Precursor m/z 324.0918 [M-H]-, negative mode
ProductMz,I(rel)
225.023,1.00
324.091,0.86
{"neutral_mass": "325.0993", "formula": "C15H17ClFN3O2", "fragments": "225.023 C10H7ClFN2O-", "groups": "amide, benzene ring, aryl fluoride, aryl chloride", "smiles": "CCCCNC(=O)Cc1noc(Cc2ccc(F)cc2Cl)n1", "instrument": "Orbitrap ID-X", "collision_energy": "NCE 20"}
